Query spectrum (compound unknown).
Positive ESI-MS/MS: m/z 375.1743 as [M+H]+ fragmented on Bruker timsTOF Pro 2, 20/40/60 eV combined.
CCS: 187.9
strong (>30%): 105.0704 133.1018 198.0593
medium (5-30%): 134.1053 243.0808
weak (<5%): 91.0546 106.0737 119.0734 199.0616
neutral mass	374.1664
precursor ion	C20H27N2O3S+
fragments	198.0593 C9H12NO2S+; 133.1018 C10H13+; 105.0704 C8H9+; 91.0546 C7H7+
diagnostic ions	91.0546 = benzyl/tropylium
formula	C20H26N2O3S
rdbe	9
groups	amide, aniline nitrogen, benzene ring
smiles	c1(CC)ccc(C(C)NC(=O)CNc2cc(S(C)(=O)=O)ccc2C)cc1
